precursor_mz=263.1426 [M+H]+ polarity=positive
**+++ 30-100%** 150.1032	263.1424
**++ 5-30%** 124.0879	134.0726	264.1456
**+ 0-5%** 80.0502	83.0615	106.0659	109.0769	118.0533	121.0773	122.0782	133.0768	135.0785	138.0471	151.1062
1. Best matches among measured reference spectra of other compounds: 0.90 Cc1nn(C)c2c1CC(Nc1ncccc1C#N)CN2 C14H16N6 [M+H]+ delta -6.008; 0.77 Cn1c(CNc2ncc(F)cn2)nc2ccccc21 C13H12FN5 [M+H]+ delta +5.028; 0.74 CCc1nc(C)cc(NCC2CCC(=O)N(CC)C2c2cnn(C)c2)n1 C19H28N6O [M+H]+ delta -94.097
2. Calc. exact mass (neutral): 262.1342
3. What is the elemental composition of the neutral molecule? C12H15FN6
4. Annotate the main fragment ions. 150.1032 C8H12N3+; 134.0726 C7H8N3+; 133.0768 C8H9N2+; 124.0879 C6H10N3+; 109.0769 C6H9N2+
5. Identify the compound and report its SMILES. Cc1nn(C)c2c1CC(Nc1cc(F)ncn1)CN2
6. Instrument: Bruker timsTOF Pro 2
7. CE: 20/40/60 eV combined
